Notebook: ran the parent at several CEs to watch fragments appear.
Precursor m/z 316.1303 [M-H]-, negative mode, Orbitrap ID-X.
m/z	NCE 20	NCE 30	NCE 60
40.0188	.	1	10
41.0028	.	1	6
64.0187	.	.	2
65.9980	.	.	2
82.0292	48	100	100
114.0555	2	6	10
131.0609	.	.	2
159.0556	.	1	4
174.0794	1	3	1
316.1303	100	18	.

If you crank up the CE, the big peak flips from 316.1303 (C16H18N3O4-) to 82.0292 (C4H4NO-).
- Can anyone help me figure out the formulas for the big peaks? 114.0555 C5H8NO2-; 82.0292 C4H4NO-; 40.0188 C2H2N-
- From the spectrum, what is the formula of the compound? C16H19N3O4
- Candidate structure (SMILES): Cc1cc(-n2c(C)cc(C(=O)N3CCCC3C(=O)O)c2C)no1
